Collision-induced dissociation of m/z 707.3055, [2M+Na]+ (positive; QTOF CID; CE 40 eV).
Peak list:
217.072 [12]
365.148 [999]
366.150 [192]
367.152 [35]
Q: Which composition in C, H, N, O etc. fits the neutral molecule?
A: C19H22N2O4
Q: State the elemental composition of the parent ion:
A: C38H44N4NaO8+
